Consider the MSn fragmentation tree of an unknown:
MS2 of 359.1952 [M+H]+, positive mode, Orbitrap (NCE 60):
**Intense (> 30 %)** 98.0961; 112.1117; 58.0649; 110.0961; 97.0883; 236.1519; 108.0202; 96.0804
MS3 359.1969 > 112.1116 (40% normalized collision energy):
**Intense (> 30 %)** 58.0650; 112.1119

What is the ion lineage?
C20H27N2O4+ -(C13H13NO4)-> C7H14N+
Give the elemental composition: C20H26N2O4
Proposed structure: COc1ccccc1OCc1ccc(C(=O)NCC2CCCN(C)C2)o1
